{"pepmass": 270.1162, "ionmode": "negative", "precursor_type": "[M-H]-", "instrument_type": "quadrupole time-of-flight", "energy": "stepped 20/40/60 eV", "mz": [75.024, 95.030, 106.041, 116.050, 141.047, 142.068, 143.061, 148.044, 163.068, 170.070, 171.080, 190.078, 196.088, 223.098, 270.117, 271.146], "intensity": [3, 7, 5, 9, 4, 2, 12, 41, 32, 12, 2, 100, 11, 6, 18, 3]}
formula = C14H14FN5
precursor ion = C14H13FN5-
fragments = 223.098 C13H11N4-; 190.078 C10H9FN3-; 163.068 C9H8FN2-; 143.061 C9H7N2-; 141.047 C9H5N2-; 106.041 C5H4N3-; 95.030 C6H4F-; 75.024 C6H3-
smiles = Cc1c(NCc2ncc[nH]2)cnn1-c1ccccc1F
